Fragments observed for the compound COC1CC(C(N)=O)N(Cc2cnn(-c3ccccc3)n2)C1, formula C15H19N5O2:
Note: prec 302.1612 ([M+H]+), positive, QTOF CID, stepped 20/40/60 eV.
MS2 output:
<masses>77.039 91.042 103.055 131.060 158.072 195.075 225.114 257.140 302.162</masses>
<heights>0.22 0.02 0.70 0.02 1.00 0.04 0.03 0.91 0.15</heights>
<ann>"C6H5+" "" "" "" "C9H8N3+" "" "C13H13N4+" "C14H17N4O+" "C15H20N5O2+"</ann>
